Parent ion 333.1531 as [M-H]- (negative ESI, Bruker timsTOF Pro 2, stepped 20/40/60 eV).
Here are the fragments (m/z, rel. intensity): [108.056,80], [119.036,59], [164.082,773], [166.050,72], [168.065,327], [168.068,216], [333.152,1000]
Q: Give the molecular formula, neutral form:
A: C17H20F2N4O
Q: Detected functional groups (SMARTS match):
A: urea, benzene ring, pyrazole, aryl fluoride
Q: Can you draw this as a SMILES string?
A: c1c(F)cc(F)c2c1CN(C(=O)NCCCn1cc(C)cn1)CC2
